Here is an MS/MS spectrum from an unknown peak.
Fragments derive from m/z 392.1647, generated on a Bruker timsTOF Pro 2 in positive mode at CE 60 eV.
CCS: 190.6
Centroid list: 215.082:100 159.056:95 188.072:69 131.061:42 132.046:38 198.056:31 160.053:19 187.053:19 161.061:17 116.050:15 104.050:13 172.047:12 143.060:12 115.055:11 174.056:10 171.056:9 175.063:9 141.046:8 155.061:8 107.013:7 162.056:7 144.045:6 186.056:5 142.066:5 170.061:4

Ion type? [M+H]+
Deduce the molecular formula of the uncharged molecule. C19H25N3O4S
Assigned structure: CCS(=O)(=O)C1CCN(Cc2c[nH]nc2-c2ccc3c(c2)OCCO3)CC1
